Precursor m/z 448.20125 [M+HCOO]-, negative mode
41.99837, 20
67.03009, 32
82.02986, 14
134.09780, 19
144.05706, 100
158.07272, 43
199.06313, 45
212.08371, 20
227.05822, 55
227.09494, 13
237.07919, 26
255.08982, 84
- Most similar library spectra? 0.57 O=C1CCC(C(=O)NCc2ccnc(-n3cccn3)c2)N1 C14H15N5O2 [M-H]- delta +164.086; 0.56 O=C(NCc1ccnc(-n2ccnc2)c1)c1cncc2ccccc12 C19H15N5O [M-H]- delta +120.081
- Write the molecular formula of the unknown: C23H25N5O2
- Exercise: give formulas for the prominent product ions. 255.08982 C13H11N4O2-, 199.06313 C10H7N4O-, 158.07272 C9H8N3-, 144.05706 C8H6N3-, 67.03009 C3H3N2-
- In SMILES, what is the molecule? c1c(C)cc(C)c(N2CC(C(=O)NCc3ccnc(-n4ccnc4)c3)CC2=O)c1C
- Instrument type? Orbitrap ID-X
- CE: 60% (normalized)
